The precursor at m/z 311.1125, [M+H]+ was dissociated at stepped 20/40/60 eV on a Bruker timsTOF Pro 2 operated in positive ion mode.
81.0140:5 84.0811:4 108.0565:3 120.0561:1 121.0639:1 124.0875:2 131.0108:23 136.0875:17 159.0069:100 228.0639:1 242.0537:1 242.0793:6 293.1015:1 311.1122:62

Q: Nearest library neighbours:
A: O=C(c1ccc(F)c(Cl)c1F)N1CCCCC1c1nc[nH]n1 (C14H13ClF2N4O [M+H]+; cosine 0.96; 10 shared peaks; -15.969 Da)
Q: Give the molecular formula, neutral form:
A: C14H13F3N4O
Q: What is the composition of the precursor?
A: C14H14F3N4O+
Q: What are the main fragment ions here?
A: 159.0069 C7H2F3O+; 136.0875 C7H10N3+; 131.0108 C6H2F3+
Q: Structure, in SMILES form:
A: O=C(c1ccc(F)c(F)c1F)N1CCCCC1c1nc[nH]n1
